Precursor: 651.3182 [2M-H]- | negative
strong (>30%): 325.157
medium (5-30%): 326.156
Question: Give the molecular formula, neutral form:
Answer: C19H22N2O3
Question: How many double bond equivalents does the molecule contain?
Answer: 10
Question: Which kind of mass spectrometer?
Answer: Bruker timsTOF Pro 2
Question: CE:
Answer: 20 eV
Question: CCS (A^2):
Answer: 256.2
